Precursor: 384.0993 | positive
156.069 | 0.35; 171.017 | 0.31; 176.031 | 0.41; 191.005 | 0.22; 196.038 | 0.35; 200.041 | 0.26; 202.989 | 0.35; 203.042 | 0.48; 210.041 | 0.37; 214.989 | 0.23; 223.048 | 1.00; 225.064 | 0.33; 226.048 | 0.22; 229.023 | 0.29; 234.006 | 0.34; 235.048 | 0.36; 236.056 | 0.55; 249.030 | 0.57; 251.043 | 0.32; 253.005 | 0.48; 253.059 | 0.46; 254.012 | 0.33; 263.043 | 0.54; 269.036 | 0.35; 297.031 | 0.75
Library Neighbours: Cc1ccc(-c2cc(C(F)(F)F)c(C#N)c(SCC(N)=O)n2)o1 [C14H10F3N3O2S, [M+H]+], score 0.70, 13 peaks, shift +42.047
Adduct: [M+H]+
Neutral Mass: 383.0915
Formula: C17H16F3N3O2S
Fragments: 297.031 C13H8F3N2OS+; 249.030 C12H7F2N2S+; 223.048 C11H6F3N2+
Groups: amide, nitrile, thioether, pyridine, furan, trifluoromethyl
Smiles: CCCNC(=O)CSc1nc(-c2ccc(C)o2)cc(C(F)(F)F)c1C#N
Instrument: Bruker timsTOF Pro 2
Collision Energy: 60 eV
Ccs: 187.6
